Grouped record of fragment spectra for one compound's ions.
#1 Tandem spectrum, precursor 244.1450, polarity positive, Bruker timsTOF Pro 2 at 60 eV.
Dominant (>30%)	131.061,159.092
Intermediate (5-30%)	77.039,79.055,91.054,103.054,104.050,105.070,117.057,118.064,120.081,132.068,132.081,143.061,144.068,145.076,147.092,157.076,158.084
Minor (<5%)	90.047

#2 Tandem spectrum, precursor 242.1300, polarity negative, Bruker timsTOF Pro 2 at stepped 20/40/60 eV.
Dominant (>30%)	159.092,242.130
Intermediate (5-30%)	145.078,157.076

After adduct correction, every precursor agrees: 243.1377 from 244.1450 as [M+H]+; 243.1373 from 242.1300 as [M-H]-.
FORMULA: C14H17N3O
FRAGMENTS: from the [M+H]+ precursor, 159.092 C10H11N2+, 147.092 C9H11N2+, 145.076 C9H9N2+, 132.068 C8H8N2+, 131.061 C8H7N2+
SMILES: Cc1cc2ncn(CC(=O)NC3CC3)c2cc1C
